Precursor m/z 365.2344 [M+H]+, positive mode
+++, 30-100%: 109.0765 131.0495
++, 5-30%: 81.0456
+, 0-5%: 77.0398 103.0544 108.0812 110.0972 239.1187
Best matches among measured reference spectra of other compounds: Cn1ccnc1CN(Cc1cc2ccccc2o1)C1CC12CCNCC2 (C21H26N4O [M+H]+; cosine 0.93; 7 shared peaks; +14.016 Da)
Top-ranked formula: C22H28N4O
Calculated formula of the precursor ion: C22H29N4O+
Identify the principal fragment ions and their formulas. 239.1187 C15H15N2O+; 131.0495 C9H7O+; 109.0765 C6H9N2+; 108.0812 C7H10N+; 81.0456 C4H5N2+
Predicted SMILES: n1ccn(CC)c1CN(Cc1cc2ccccc2o1)C1CC12CCNCC2
Compound: N-[(1-benzofuran-2-yl)methyl]-N-[(1-ethyl-1H-imidazol-2-yl)methyl]-6-azaspiro[2.5]octan-1-amine
Instrument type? Bruker timsTOF Pro 2
CE: 40 eV
Collision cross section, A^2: 187.6
